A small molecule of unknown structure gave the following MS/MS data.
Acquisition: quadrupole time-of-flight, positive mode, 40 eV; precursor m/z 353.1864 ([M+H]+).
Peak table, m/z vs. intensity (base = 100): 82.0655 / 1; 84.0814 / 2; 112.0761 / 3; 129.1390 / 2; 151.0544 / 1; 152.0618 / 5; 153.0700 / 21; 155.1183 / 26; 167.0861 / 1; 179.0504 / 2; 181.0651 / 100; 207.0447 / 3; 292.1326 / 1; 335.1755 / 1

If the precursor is [M+H]+, then M = 353.1864 - 1.0073 = 352.1791 Da.
10 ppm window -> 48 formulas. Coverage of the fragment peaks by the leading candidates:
C12H26FN6O3P +0.9 ppm, 83%
C21H24N2O3 +1.2 ppm, 100%
C11H22F2N8O3 +2.4 ppm, 96%
Looks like C21H24N2O3 is the answer: fragments fit, +1.2 ppm, RDBE 11.
Product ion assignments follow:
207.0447 C14H7O2+, loss of C7H18N2O
181.0651 C13H9O+, loss of C8H16N2O2
155.1183 C8H15N2O+, loss of C13H10O2
153.0700 C12H9+, loss of C9H16N2O3
152.0618 C12H8+, loss of C9H17N2O3
Identity: 2'-{3-[(dimethylamino)methyl]pyrrolidine-1-carbonyl}-[1,1'-biphenyl]-2-carboxylic acid, C21H24N2O3, structure CN(C)CC1CCN(C(=O)c2ccccc2-c2ccccc2C(=O)O)C1.
